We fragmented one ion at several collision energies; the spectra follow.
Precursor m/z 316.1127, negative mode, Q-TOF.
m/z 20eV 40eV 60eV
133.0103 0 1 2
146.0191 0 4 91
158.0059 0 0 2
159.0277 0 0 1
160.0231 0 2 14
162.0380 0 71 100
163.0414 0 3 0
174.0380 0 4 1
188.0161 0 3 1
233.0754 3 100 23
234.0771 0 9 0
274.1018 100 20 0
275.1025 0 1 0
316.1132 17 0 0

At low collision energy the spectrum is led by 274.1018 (C14H16N3OS-); at high energy, 162.0380 (C9H8NS-) takes over.
ADDUCT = [M-H]-
FRAGMENTS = 274.1018 C14H16N3OS-; 233.0754 C12H13N2OS-; 162.0380 C9H8NS-; 160.0231 C9H6NS-
FORMULA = C16H19N3O2S
SMILES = CC(=O)N(C)CC(=O)NCc1cccc(-c2csc(C)n2)c1
NAME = N-{[3-(2-methyl-1,3-thiazol-4-yl)phenyl]methyl}-2-(N-methylacetamido)acetamide
